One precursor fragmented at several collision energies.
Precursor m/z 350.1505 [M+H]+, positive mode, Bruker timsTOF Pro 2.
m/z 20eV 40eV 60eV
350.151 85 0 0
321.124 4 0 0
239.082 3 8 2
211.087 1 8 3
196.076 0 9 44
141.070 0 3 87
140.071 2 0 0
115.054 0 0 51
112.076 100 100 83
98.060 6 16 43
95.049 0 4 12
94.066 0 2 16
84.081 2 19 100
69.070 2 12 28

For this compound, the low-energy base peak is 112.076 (C6H10NO+) and the high-energy base peak is 84.081 (C5H10N+).
{"formula": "C20H19N3O3", "smiles": "CC1(c2nc(-c3cccc(Oc4ccccc4)c3)no2)CCC(=O)NC1"}
